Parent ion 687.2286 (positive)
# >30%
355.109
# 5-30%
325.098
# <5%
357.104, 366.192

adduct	[2M+Na]+
neutral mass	332.1195
formula	C17H20N2O3S
precursor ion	C34H40N4NaO6S2+
fragments	355.109 C17H20N2NaO3S+; 325.098 C16H18N2NaO2S+
smiles	s1c(CCNC(=O)c2ccc3c(c2)COCO3)nc(CC)c1C
instrument	Bruker timsTOF Pro 2
collision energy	stepped 20/40/60 eV
ccs	255.5
